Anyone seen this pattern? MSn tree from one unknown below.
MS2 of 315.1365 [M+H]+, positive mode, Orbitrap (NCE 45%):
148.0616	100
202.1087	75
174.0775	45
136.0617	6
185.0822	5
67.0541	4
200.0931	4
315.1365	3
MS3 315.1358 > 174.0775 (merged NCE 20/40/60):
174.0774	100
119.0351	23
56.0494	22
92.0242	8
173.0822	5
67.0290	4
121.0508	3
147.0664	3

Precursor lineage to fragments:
C15H16FN6O+ -(C7H8FNO)-> C8H8N5+
{"formula": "C15H15FN6O", "smiles": "Fc1ccc(OCC2CCN(c3ncnc4nc[nH]c34)C2)nc1", "name": "6-(3-{[(5-fluoropyridin-2-yl)oxy]methyl}pyrrolidin-1-yl)-9H-purine"}
